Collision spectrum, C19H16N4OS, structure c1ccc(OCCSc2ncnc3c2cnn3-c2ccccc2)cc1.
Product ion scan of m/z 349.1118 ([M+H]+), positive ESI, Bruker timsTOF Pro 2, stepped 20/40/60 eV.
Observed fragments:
- Intense (30-100%): 349.113,255.071,228.059
- Moderate (5-30%): 229.057,195.068,168.056,141.045,77.039
- Faint (0-5%): 227.040,185.017,116.050,91.055
